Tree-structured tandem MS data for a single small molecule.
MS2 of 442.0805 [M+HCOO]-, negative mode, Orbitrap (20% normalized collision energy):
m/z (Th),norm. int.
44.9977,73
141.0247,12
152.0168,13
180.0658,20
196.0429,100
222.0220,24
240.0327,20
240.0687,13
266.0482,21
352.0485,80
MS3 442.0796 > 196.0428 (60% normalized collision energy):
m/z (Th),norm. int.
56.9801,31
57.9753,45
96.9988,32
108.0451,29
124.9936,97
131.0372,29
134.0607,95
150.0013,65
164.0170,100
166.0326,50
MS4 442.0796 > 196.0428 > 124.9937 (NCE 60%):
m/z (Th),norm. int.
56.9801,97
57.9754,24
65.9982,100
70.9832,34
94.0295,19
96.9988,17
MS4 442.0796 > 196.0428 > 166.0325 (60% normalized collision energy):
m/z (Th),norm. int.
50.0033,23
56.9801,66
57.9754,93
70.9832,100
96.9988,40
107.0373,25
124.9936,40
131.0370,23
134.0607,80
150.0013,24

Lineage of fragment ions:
C18H20NO10S- -(C9H10O8)-> C9H10NO2S- -(C4H7O)-> C5H3NOS-
C18H20NO10S- -(C9H10O8)-> C9H10NO2S- -(CH2O)-> C8H8NOS-
{"formula": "C17H19NO8S", "class": "Organic acids and derivatives > Carboxylic acids and derivatives > Amino acids, peptides, and analogues", "name": "Faropenem daloxate", "smiles": "O=c1oc(C)c(COC(=O)C2=C(C3CCCO3)SC3C(C(C)O)C(=O)N23)o1"}
